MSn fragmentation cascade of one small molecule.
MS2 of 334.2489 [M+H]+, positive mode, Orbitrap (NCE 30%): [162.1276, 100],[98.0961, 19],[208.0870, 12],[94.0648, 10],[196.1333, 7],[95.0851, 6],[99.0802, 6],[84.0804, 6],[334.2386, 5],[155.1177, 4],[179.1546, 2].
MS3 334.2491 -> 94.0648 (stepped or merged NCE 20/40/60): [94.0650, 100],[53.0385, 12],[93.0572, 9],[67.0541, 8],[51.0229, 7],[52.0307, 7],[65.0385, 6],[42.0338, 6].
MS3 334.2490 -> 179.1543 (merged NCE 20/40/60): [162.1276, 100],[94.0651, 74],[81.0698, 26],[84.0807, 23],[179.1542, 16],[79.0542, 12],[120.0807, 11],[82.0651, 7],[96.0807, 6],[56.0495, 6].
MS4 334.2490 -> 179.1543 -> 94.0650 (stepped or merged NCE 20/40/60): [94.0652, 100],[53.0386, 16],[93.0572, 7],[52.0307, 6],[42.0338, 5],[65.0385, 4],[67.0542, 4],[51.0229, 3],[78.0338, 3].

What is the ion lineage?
C19H32N3O2+ -(C13H24N2O2)-> C6H8N+
C19H32N3O2+ -(C8H13NO2)-> C11H19N2+ -(C5H11N)-> C6H8N+
Write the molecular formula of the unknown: C19H31N3O2. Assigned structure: Cn1cccc1C1CCCCCN1C(=O)CNC(=O)CC(C)(C)C.
